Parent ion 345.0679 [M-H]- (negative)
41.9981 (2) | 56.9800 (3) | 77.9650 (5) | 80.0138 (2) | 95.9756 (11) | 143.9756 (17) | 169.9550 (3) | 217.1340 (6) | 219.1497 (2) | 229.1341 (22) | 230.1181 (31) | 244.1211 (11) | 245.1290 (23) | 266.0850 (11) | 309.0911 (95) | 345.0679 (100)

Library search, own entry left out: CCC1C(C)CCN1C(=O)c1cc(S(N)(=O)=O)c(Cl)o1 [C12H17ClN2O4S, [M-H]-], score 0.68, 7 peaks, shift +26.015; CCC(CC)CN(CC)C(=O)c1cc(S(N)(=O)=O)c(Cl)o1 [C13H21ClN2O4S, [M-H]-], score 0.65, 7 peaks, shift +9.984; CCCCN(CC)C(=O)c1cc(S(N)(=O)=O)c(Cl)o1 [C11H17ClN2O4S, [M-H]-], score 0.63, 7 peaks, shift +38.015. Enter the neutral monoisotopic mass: 346.0754. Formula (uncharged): C14H19ClN2O4S. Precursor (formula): C14H18ClN2O4S-. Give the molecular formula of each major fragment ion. 309.0911 C14H17N2O4S-; 266.0850 C13H16NO3S-; 230.1181 C14H16NO2-; 169.9550 C5NO4S-; 143.9756 C4H2NO3S-; 77.9650 NO2S-. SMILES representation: CC(NC(=O)c1cc(S(N)(=O)=O)c(Cl)o1)C1CC2CCC1C2. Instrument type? Orbitrap ID-X. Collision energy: 20% (normalized).
